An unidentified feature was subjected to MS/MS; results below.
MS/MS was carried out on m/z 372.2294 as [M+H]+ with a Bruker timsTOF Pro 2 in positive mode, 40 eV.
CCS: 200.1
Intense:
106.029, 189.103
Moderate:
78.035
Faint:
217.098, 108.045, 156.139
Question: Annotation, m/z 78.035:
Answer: C5H4N+
Question: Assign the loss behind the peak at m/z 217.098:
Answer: C9H17NO
Question: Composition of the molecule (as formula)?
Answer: C21H29N3O3
Question: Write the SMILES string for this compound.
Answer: c1ccc(C(=O)N2CCCCC2C(=O)N2CCC3(CC(OCC)C3)C2)cn1
